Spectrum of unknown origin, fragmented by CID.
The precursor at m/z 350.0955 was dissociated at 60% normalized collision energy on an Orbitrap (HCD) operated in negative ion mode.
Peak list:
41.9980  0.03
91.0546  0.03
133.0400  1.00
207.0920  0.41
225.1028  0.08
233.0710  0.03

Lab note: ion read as [M-H]-, so M = 350.0955 + 1.0073 = 351.1028 Da.
Mass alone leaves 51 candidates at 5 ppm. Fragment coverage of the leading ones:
C11H21N5O4S2 -2.0 ppm, 100%
C19H14FN3O3 +2.4 ppm, 100%
C19H17N3O2S -3.9 ppm, 100%
Tie-break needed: C19H17N3O2S = C11H21N5O4S2 on fragment coverage. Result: C19H17N3O2S (-3.9 ppm, RDBE 13).
My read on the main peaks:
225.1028 C14H13N2O-, loss of C5H3NOS
207.0920 C14H11N2-, loss of C5H5NO2S
133.0400 C7H5N2O-, loss of C12H11NOS
Fragments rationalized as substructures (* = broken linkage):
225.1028 *Nc1ccccc1NC(=O)c1ccccc1C
The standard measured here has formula C19H17N3O2S and structure Cc1ccccc1C(=O)Nc1ccccc1NC(=O)Nc1cccs1.
